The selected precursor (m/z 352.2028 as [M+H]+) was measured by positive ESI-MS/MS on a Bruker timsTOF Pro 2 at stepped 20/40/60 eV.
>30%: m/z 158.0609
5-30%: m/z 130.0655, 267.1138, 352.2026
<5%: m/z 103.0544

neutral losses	C5H11N (piperidine) to 267.1138
formula	C21H25N3O2
smiles	Cn1cc(C(=O)NCC(c2ccco2)N2CCCCC2)c2ccccc21
